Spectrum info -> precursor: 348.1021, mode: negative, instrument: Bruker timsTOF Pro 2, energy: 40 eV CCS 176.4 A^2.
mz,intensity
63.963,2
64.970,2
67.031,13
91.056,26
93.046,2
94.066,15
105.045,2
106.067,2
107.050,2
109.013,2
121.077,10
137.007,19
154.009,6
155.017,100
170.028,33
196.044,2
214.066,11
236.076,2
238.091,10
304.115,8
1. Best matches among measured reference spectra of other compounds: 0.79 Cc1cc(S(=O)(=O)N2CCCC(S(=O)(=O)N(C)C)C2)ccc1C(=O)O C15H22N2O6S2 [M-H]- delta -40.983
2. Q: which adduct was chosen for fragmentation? [M-H]-
3. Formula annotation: C16H19N3O4S
4. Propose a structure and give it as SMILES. Cc1ccccc1S(=O)(=O)N1CCCC(n2cc(C(=O)O)cn2)C1
